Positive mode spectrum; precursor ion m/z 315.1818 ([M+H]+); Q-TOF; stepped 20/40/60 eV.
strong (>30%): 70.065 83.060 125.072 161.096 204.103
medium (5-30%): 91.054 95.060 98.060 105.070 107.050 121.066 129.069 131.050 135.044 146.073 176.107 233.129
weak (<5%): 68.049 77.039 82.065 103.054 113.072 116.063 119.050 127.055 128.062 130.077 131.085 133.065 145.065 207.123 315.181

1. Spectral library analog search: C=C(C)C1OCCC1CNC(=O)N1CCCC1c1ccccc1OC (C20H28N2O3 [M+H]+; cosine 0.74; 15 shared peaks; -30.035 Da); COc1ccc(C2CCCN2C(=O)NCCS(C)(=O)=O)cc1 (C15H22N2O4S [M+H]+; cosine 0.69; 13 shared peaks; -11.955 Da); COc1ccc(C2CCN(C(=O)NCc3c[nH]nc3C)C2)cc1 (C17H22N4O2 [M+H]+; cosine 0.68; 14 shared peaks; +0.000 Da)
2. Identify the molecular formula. C17H22N4O2
3. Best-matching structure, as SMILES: c1[nH]nc(C)c1CNC(=O)N1CCCC1c1ccc(OC)cc1
